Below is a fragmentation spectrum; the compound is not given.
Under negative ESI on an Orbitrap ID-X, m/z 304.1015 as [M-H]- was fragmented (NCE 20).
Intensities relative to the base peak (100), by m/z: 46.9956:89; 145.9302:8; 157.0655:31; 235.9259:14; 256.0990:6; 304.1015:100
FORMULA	C16H19NO3S
SMILES	CSCCC(NCc1ccc(-c2ccccc2)o1)C(=O)O
